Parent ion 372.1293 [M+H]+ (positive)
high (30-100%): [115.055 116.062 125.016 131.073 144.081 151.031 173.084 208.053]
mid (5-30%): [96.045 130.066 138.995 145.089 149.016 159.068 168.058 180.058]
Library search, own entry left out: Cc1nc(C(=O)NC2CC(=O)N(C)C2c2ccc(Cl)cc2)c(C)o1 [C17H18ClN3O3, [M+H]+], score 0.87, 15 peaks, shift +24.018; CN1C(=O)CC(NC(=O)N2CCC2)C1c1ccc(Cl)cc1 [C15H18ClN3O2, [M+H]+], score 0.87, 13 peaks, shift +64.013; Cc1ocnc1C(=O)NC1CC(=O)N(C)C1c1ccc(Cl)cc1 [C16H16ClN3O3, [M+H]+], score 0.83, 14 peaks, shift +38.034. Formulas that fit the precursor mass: C17H20ClF2N3O2 (+2.2 ppm), C11H22ClN5O7 (+3.4 ppm), C11H23Cl2N7O3 (-5.2 ppm); 96 CHNOPSFCl formulas within 10 ppm. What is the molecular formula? C17H20ClF2N3O2. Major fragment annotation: 208.053 C11H11ClNO+, 144.081 C10H10N+, 115.055 C9H7+. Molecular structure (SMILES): CN1C(=O)CC(NC(=O)NCCC2CC2(F)F)C1c1ccc(Cl)cc1. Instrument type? Bruker timsTOF Pro 2. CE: 60 eV. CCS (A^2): 183.6.
